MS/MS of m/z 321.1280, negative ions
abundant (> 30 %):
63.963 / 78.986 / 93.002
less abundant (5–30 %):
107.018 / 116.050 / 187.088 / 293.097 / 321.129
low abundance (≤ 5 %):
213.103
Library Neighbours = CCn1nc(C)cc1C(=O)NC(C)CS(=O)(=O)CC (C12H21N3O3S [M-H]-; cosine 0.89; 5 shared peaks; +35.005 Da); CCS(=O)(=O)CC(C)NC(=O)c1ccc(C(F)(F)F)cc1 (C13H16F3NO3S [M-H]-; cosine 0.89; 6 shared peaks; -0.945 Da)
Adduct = [M-H]-
Candidate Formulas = C14H16F2N6O (-0.3 ppm), C16H22N2O3S (+0.5 ppm), C16H19F5O (-1.0 ppm), C14H27O4PS (-4.6 ppm), C16H22F4S (-7.9 ppm); 46 CHNOPSFCl formulas within 10 ppm
Formula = C16H22N2O3S
Fragments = 293.097 C14H17N2O3S-; 213.103 C13H13N2O-; 187.088 C11H11N2O-; 116.050 C8H6N-; 107.018 C3H7O2S-; 93.002 C2H5O2S-; 78.986 CH3O2S-; 63.963 O2S-
Neutral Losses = C2H4 (ethylene) to 293.097
Smiles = CCS(=O)(=O)CC(C)NC(=O)CCn1ccc2ccccc21
Instrument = Bruker timsTOF Pro 2
Collision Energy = 20/40/60 eV combined
Ccs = 178.8
